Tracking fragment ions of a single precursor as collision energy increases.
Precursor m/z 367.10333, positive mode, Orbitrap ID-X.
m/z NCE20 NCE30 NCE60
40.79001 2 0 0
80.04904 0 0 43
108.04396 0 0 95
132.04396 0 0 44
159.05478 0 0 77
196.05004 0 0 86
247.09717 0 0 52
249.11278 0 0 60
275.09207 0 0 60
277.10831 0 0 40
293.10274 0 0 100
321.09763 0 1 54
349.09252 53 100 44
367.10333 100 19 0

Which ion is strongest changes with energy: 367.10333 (C18H15N4O5+) at the low end, 293.10274 (C16H13N4O2+) at the high end.
1. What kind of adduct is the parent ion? [M+H]+
2. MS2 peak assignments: 349.09252 C18H13N4O4+, 321.09763 C17H13N4O3+, 293.10274 C16H13N4O2+, 277.10831 C16H13N4O+, 275.09207 C16H11N4O+, 249.11278 C15H13N4+, 247.09717 C15H11N4+, 196.05004 C11H6N3O+
3. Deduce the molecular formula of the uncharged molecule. C18H14N4O5
4. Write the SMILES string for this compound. O=C(O)c1ccc(Nc2nccc(Nc3ccc(O)c(C(=O)O)c3)n2)cc1
